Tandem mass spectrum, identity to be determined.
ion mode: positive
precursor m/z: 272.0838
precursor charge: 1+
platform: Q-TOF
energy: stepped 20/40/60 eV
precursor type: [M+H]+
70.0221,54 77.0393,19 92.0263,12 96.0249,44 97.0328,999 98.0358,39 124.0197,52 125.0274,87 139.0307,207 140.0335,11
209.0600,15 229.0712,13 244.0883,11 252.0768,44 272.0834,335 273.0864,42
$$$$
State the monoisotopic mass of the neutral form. 271.0757. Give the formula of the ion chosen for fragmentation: C14H11FN3O2+. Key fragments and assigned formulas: 252.0768 C14H10N3O2+; 97.0328 C5H4FN+; 96.0249 C5H3FN+. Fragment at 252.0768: C14H10N3O2+. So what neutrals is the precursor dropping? FH (hydrogen fluoride) to 252.0768. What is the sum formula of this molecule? C14H10FN3O2. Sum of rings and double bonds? 11. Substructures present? methoxy; benzene ring; pyridine; aryl fluoride. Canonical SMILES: n1ccc(-c2nc(-c3cccc(OC)c3)no2)c(F)c1.
